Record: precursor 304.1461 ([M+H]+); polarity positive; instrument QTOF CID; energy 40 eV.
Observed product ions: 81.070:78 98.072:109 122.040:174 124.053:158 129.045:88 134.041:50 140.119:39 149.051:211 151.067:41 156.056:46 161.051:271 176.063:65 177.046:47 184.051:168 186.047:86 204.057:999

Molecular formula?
C16H18FN3O2
Proposed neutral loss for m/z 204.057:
C6H12O
Annotated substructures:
amide, alcohol, benzene ring, pyrazole, aryl fluoride
Best-matching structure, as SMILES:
CC(O)(C(=O)Nc1cnn(-c2ccccc2F)c1)C1CCC1
